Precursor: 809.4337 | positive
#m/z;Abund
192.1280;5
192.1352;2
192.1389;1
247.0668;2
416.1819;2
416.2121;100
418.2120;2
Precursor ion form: [2M+Na]+. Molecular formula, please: C21H29F2N3O2. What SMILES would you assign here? O=C(NC1CCN(c2c(F)cccc2F)C1)N1CCCC(C2CCCCO2)C1. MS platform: Bruker timsTOF Pro 2. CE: 60 eV. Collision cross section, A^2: 275.4.
